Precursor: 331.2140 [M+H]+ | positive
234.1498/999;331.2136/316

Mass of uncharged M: 330.2056
Formulas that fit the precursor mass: C15H27FN4O3 (0.0 ppm), C10H28ClFN8O (+2.6 ppm), C18H26N4O2 (+3.5 ppm), C18H34OS2 (+4.9 ppm), C15H30N4O2S (-6.7 ppm); 19 CHNOPSFCl formulas within 10 ppm
Which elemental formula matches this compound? C18H26N4O2
Which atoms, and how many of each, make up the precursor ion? C18H27N4O2+
Inferred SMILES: c1ccccc1OCC1CN(Cc2nnc(C)n2C)CC(C)(C)O1
MS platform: Bruker timsTOF Pro 2
Collision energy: 20 eV
Collision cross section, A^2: 181.7
